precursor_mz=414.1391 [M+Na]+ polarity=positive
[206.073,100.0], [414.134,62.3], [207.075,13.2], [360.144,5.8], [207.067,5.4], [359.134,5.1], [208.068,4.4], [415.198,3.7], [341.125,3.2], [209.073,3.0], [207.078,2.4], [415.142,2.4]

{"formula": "C18H25N5OS2", "smiles": "CCC1CCc2nc(NC(=O)N3CCCN(c4nccs4)CC3)sc2C1", "name": "N-(6-ethyl-4,5,6,7-tetrahydro-1,3-benzothiazol-2-yl)-4-(1,3-thiazol-2-yl)-1,4-diazepane-1-carboxamide", "instrument": "Bruker timsTOF Pro 2", "collision_energy": "20 eV", "ccs": "195.5"}
